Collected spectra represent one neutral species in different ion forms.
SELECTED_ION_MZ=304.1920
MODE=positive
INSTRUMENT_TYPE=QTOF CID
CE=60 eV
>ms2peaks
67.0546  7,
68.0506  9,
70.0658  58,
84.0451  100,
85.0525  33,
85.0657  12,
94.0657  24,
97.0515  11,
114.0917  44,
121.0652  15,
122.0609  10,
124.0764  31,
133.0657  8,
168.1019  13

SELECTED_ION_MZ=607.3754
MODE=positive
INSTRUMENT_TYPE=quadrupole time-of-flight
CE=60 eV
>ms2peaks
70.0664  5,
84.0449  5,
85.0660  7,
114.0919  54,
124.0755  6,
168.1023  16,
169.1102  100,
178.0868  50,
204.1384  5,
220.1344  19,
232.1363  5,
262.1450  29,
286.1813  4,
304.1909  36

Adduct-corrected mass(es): 303.1847 from 304.1920 as [M+H]+, 303.1841 from 607.3754 as [2M+H]+.
- Determine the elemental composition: C18H25NO3
- Annotate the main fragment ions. from the [2M+H]+ precursor, 304.1909 C18H26NO3+, 262.1450 C15H20NO3+, 178.0868 C10H12NO2+, 169.1102 C9H15NO2+, 114.0919 C6H12NO+
- Structure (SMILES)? C1CC(Oc2ccc(C(C)C)cc2)C(=O)N1C1CCOCC1
